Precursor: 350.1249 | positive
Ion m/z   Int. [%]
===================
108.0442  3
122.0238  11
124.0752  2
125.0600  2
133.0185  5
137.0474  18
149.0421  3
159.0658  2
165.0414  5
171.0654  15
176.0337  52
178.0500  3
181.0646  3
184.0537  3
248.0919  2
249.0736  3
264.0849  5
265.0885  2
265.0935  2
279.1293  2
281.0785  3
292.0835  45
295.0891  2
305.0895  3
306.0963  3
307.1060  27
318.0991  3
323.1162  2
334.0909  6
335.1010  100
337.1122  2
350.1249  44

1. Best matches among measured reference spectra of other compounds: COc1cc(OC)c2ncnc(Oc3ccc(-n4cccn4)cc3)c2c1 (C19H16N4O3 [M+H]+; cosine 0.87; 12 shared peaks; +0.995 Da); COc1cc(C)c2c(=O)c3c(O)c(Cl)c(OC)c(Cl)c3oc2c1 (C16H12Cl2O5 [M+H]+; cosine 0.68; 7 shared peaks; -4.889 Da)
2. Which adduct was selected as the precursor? [M+H]+
3. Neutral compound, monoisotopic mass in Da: 349.1175
4. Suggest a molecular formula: C18H15N5O3
5. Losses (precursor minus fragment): CH3 (a methyl radical) to 335.1010
6. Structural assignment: n1cnn(-c2ccc(Oc3ncnc4c(OC)cc(OC)cc34)cc2)c1
7. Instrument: Bruker timsTOF Pro 2
8. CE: 40 eV
9. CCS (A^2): 189.0
